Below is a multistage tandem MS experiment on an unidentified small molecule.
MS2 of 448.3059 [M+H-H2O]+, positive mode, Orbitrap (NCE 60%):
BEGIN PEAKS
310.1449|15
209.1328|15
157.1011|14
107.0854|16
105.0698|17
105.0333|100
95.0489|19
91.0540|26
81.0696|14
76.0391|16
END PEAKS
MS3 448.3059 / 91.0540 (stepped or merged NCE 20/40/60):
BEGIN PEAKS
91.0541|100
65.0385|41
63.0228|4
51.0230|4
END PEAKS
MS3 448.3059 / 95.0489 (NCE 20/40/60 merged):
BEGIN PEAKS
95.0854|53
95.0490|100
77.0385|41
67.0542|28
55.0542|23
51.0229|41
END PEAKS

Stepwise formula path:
C26H42NO5+, minus C19H35NO5 gives C7H7+
C26H42NO5+, minus C20H35NO4 gives C6H7O+
- Which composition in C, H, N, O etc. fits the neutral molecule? C26H43NO6
- Assign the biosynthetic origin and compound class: Terpenoids / Steroids / Cholane steroids
- SMILES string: C12(C)C(O)CC3C(C(O)CC4CC(O)CCC43C)C1CCC2C(C)CCC(=O)NCC(=O)O
- Compound: Glycocholic acid
